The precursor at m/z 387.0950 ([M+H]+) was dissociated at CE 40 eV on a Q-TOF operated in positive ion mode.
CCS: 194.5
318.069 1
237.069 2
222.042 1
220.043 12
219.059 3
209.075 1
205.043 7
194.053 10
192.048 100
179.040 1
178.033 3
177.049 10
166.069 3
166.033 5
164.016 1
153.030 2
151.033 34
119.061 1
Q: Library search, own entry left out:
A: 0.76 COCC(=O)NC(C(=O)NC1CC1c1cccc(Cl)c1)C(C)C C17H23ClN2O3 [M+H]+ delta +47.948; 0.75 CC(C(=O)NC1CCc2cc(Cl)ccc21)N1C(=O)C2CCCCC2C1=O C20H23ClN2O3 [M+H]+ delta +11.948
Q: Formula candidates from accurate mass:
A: C18H18N4O2S2 (+1.6 ppm), C17H15ClN6O3 (-4.4 ppm), C12H18ClF3N6OS (-6.8 ppm); 185 CHNOPSFCl formulas within 10 ppm
Q: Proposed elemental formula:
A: C18H18N4O2S2
Q: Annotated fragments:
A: 220.043 C11H10NO2S+, 205.043 C10H9N2OS+, 192.048 C10H10NOS+, 177.049 C9H9N2S+, 151.033 C7H7N2S+
Q: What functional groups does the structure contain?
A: amide; thioether; benzene ring; thiophene; imidazole
Q: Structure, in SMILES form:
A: c12c(sc(NC(=O)C(C)Sc3nc4ccccc4[nH]3)c1C(N)=O)CCC2
Q: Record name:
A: 2-[2-(1H-1,3-benzodiazol-2-ylsulfanyl)propanamido]-4H,5H,6H-cyclopenta[b]thiophene-3-carboxamide
